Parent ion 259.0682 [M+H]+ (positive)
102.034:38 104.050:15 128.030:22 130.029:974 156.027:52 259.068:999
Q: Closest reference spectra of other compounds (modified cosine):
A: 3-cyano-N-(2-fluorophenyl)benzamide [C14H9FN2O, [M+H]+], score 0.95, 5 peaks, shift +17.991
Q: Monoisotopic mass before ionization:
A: 258.0605
Q: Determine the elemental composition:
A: C14H8F2N2O
Q: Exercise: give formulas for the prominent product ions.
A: 156.027 C7H4F2NO+, 130.029 C8H4NO+, 102.034 C7H4N+
Q: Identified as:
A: 3-cyano-N-(2,4-difluorophenyl)benzamide
Q: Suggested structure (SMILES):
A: N#Cc1cccc(C(=O)Nc2ccc(F)cc2F)c1
Q: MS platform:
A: Bruker timsTOF Pro 2
Q: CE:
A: 20 eV
Q: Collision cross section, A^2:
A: 158.9
